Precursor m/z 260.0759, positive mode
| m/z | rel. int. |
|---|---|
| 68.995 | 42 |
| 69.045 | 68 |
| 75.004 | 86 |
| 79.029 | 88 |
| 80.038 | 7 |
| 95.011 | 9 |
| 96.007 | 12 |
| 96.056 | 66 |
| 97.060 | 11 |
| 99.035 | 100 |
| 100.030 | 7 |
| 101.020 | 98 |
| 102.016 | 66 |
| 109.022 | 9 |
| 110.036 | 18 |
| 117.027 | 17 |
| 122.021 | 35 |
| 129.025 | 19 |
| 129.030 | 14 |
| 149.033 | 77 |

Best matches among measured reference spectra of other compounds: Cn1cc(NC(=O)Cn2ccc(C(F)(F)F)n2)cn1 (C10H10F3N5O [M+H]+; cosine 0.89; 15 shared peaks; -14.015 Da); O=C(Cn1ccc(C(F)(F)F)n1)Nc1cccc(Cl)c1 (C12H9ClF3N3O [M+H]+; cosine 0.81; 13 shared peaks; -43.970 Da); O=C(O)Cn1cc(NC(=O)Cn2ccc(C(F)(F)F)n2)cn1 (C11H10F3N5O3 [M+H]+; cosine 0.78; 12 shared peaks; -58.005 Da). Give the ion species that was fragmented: [M+H]+. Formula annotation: C9H8F3N5O. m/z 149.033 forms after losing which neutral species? C4H5N3O. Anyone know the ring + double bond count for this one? 7. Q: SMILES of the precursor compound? O=C(Cn1ccc(C(F)(F)F)n1)Nc1cn[nH]c1. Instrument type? Bruker timsTOF Pro 2. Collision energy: 60 eV. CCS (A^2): 160.2.
